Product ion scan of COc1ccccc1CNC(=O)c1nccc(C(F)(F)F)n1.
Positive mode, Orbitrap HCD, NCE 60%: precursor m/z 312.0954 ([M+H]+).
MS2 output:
Mass | I(rel)
:--- | :---
65.0383 | 4
91.0539 | 100
93.0696 | 16
107.0489 | 5
109.0645 | 28
119.0601 | 15
121.0645 | 30
125.0705 | 12
165.0269 | 2
